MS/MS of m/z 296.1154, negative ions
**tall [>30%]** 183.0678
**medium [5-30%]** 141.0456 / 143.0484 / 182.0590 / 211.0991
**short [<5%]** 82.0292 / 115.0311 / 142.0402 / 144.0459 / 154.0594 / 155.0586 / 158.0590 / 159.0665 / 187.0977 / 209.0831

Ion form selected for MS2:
[M-H]-
Mass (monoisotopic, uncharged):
297.1226
Formula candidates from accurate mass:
C15H15N5O2 (+0.3 ppm), C7H16F5N5O2 (+0.9 ppm), C10H15F4N5O (+4.7 ppm); 26 CHNOPSFCl formulas within 10 ppm
Based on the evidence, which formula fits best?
C15H15N5O2
What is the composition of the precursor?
C15H14N5O2-
Formula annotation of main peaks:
183.0678 C10H7N4-, 159.0665 C8H7N4-, 141.0456 C9H5N2-
Calc. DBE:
11
Identify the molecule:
N-[3-(4-ethyl-4H-1,2,4-triazol-3-yl)phenyl]-3-methyl-1,2-oxazole-5-carboxamide
SMILES:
CCn1cnnc1-c1cccc(NC(=O)c2cc(C)no2)c1
MS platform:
Bruker timsTOF Pro 2
Collision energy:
40 eV
Collision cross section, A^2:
174.2
